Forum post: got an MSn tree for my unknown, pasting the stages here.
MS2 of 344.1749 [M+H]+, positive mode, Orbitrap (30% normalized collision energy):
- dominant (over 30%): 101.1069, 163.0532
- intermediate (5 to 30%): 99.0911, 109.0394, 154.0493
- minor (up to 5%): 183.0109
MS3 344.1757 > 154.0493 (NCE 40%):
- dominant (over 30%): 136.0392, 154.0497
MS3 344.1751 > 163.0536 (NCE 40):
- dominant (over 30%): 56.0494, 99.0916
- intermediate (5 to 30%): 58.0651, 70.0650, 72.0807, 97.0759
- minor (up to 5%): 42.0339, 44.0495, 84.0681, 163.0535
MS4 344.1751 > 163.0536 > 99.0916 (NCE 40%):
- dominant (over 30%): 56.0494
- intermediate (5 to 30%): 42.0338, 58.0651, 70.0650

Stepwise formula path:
C14H26N5O3S+ -(C9H15N3O)-> C5H11N2O2S+ -(O2S)-> C5H11N2+
- Identify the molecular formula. C14H25N5O3S
- Annotated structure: CN1CCN(S(=O)(=O)NC2CC(Cn3cccn3)CC2O)CC1
